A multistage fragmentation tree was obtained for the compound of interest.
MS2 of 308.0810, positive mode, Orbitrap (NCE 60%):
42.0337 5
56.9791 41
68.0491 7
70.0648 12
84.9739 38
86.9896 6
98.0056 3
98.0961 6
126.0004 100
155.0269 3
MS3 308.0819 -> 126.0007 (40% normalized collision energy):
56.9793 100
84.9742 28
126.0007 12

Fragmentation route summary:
C12H14N5O3S+ -(C7H10N4O2)-> C5H4NOS+
ADDUCT: [M+H]+
FORMULA: C12H13N5O3S
SMILES: Cc1nscc1C(=O)N1CCC(n2cc(C(=O)O)nn2)C1
